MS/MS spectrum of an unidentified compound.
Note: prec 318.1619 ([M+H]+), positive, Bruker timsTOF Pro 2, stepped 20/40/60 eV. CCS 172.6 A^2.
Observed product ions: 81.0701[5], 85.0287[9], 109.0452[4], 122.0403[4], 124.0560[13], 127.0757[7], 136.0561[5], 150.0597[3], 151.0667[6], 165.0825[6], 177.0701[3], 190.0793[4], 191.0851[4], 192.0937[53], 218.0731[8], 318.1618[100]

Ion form [M+H]+; neutral M computed as 318.1619 - 1.0073 = 317.1546.
29 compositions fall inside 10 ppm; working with C17H20FN3O2 (+2.1 ppm; RDBE 9).
Formulas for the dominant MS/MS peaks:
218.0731 C11H9FN3O+, loss of C6H12O
192.0937 C10H11FN3+, loss of C7H10O2
190.0793 C10H9FN3+, loss of C7H12O2
127.0757 C7H11O2+, loss of C10H10FN3
109.0452 C7H6F+, loss of C10H15N3O2; fluorobenzyl
85.0287 C4H5O2+, loss of C13H16FN3
81.0701 C6H9+, loss of C11H12FN3O2
So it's Cn1cnc(-c2ccc(F)cc2)c1NC(=O)CCC1CCCO1, which fits C17H20FN3O2.
Can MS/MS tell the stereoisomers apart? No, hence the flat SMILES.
